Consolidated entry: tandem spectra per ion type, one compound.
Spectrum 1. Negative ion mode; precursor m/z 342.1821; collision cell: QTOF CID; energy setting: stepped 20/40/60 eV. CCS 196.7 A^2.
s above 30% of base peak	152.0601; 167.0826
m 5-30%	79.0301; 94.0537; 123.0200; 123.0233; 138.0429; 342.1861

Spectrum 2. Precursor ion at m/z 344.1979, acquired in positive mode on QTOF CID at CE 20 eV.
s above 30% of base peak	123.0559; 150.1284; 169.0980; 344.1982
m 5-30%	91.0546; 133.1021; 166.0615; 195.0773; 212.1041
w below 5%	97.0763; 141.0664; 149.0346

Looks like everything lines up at 343.1894 from 342.1821 as [M-H]-; 343.1906 from 344.1979 as [M+H]+ neutral.
- State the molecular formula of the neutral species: C19H25N3O3
- Fragmentation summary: from the [M-H]- precursor, 167.0826 C8H11N2O2-; 152.0601 C7H8N2O2-; 138.0429 C6H6N2O2-; 94.0537 C5H6N2-; 79.0301 C4H3N2-
- Identify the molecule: ethyl 1-methyl-4-{[(4-phenylbutan-2-yl)carbamoyl]amino}-1H-pyrrole-2-carboxylate
- Top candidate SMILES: CCOC(=O)c1cc(NC(=O)NC(C)CCc2ccccc2)cn1C
